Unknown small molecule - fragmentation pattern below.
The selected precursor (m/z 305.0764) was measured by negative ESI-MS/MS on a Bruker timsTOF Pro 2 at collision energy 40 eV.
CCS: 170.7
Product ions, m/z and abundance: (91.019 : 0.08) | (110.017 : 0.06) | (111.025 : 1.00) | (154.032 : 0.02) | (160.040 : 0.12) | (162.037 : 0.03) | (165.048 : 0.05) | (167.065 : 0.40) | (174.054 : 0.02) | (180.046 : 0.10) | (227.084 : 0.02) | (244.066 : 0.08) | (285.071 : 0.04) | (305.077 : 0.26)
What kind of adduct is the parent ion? [M-H]-
What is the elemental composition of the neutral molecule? C15H15FN2O2S
Proposed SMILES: O=C(c1c(O)cccc1F)N1CCC(c2nccs2)CC1
